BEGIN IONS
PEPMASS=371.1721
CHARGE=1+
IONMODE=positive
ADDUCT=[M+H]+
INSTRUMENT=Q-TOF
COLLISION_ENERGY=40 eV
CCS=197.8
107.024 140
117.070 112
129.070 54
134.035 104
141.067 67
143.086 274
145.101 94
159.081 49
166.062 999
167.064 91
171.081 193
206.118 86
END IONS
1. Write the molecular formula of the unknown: C19H22N4O4
2. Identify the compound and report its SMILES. COCc1cc(NC(=O)N2CCC(c3ccccc3C(=O)O)CC2)ncn1
